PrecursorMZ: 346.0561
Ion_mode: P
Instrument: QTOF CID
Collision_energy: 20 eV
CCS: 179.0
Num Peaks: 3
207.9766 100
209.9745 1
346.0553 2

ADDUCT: [M+H]+
NEUTRAL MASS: 345.0477
FORMULA: C16H16BrN3O
FRAGMENTS: 207.9766 C9H7BrN+
RDBE: 10
SMILES: N#CC1(C(=O)NCc2cc3cc(Br)ccc3[nH]2)CCCC1
